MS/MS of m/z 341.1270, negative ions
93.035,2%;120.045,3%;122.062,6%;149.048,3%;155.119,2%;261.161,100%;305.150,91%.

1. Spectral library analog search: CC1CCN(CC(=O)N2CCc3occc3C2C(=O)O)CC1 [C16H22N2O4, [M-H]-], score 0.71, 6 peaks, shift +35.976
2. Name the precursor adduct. [M+Cl]-
3. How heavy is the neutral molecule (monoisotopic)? 306.1580
4. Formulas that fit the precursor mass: C16H22N2O4 (-1.2 ppm), C11H22F4N2O3 (+3.1 ppm), C13H23FN2O5 (-4.9 ppm), C9H22ClF3N6 (+9.6 ppm); 25 CHNOPSFCl formulas within 10 ppm
5. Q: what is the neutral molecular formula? C16H22N2O4
6. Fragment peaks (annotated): 305.150 C16H21N2O4-; 261.161 C15H21N2O2-; 122.062 C7H8NO-; 120.045 C7H6NO-
7. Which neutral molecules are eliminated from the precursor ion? ClH (hydrogen chloride) to 305.150
8. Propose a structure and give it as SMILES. CC1(C)CCN(CC(=O)N2CCc3occc3C2C(=O)O)C1
9. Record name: 5-[2-(3,3-dimethylpyrrolidin-1-yl)acetyl]-4H,5H,6H,7H-furo[3,2-c]pyridine-4-carboxylic acid
10. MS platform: Bruker timsTOF Pro 2
11. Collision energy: stepped 20/40/60 eV
12. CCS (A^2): 173.3
